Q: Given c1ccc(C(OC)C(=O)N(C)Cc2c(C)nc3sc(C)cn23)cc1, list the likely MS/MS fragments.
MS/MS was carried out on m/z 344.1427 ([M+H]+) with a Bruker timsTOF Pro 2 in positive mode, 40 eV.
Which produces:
166.0564  100 C8H10N2S+; 165.0485  95 C8H9N2S+; 121.0654  48 C8H9O+; 194.0757  28 C9H12N3S+; 344.1440  12 C18H22N3O2S+;
241.0803  11; 151.0329  9 C7H7N2S+; 180.0596  5 C8H10N3S+; 153.0487  4 C7H9N2S+; 91.0546  4 C7H7+;
77.0386  2 C6H5+; 200.1072  2
CCS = 177.9
